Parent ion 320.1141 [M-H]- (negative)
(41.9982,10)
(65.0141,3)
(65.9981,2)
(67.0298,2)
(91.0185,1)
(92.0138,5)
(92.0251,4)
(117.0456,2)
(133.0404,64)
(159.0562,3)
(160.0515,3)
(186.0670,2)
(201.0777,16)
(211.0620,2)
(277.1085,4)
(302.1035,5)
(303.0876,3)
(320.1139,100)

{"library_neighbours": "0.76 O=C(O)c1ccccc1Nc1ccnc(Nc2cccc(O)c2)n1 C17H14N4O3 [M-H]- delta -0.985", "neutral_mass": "321.1226", "formula": "C17H15N5O2", "fragments": "201.0777 C10H9N4O-; 133.0404 C7H5N2O-; 41.9982 CNO-", "class": "Benzoic acids and derivatives", "smiles": "c1(Nc2ccccc2C(N)=O)ccnc(Nc2cccc(O)c2)n1", "instrument": "Orbitrap ID-X", "collision_energy": "merged NCE 20/45/60"}
